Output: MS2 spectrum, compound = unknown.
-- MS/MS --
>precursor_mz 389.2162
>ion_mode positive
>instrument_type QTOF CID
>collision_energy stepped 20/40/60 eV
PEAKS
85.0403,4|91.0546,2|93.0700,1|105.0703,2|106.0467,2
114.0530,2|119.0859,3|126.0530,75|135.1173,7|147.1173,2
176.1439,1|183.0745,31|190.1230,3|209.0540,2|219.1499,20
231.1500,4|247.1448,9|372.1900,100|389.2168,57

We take [M+H]+, so the intact neutral weighs 389.2162 - 1.0073 = 388.2089 Da.
69 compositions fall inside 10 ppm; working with C18H27F3N4O2 (+0.8 ppm; RDBE 6).
Subformula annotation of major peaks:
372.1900 C18H25F3N3O2+, loss of ammonia (H3N)
247.1448 C14H19N2O2+, loss of C4H9F3N2
183.0745 C6H10F3N2O+, loss of C12H18N2O
135.1173 C10H15+, loss of C8H13F3N4O2
126.0530 C4H7F3N+, loss of C14H21N3O2
The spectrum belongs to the C18H27F3N4O2 compound NC1(CNC(=O)N2CC(=O)N(CCC(F)(F)F)C2)C2CC3CC(C2)CC1C3.
